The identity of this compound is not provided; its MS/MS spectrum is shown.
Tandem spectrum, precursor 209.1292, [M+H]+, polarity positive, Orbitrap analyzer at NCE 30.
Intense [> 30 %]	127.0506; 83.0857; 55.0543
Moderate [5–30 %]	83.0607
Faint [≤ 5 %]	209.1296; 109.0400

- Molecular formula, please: C11H16N2O2
- Best-matching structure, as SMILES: Cc1c(C(=O)O)cnn1C1CCCCC1
